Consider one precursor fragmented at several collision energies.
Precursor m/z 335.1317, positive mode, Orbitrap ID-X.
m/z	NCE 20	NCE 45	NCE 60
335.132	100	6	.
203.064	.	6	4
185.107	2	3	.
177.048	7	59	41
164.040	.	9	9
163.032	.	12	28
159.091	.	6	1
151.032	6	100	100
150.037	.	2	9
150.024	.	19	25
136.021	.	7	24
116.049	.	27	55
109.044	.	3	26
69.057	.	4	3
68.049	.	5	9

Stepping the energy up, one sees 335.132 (C19H19N4S+) lose its lead to 151.032 (C7H7N2S+).
{"adduct": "[M+H]+", "fragments": "177.048 C9H9N2S+, 163.032 C8H7N2S+, 151.032 C7H7N2S+, 150.024 C7H6N2S+, 136.021 C7H6NS+, 116.049 C8H6N+", "formula": "C19H18N4S", "smiles": "N#Cc1ccc(CN2CCN(c3nc4ccccc4s3)CC2)cc1"}
